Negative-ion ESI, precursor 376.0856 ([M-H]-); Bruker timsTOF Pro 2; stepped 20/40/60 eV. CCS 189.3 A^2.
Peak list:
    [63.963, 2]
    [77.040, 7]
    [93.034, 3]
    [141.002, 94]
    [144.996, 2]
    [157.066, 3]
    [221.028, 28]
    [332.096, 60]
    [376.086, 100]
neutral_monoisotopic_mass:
377.0933
Precursor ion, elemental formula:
C18H18NO6S-
Formula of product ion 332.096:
C17H18NO4S-
Losses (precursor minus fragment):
CO2 (carbon dioxide) to 332.096
Determine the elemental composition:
C18H19NO6S
SMILES:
O=C(O)C1CCCN(C(=O)c2occc2CS(=O)(=O)c2ccccc2)C1
